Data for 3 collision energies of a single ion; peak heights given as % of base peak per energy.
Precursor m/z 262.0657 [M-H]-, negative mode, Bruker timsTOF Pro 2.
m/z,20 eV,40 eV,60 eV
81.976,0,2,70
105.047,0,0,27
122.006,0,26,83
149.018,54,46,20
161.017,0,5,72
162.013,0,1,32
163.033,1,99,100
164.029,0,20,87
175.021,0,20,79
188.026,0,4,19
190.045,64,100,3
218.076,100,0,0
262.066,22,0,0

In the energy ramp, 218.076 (C11H12N3S-) starts as the base peak and 163.033 (C8H7N2S-) ends as it.
1. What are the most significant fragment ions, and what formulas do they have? 218.076 C11H12N3S-; 190.045 C9H8N3S-; 164.029 C7H6N3S-; 163.033 C8H7N2S-; 162.013 C7H4N3S-; 161.017 C8H5N2S-; 149.018 C7H5N2S-
2. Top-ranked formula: C12H13N3O2S
3. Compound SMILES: Cc1cc2c(N3CCCC3C(=O)O)ncnc2s1
